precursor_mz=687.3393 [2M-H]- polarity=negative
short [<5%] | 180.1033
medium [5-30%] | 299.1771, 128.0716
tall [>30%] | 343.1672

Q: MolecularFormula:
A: C19H24N2O4
Q: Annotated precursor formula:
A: C38H47N4O8-
Q: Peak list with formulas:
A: 343.1672 C19H23N2O4-; 299.1771 C18H23N2O2-; 180.1033 C10H14NO2-; 128.0716 C6H10NO2-
Q: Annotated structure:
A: CN1C(=O)CCC(C(=O)N2CCCC(C(=O)O)C2)C1c1ccccc1
Q: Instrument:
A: Bruker timsTOF Pro 2
Q: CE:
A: stepped 20/40/60 eV
Q: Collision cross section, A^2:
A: 253.8
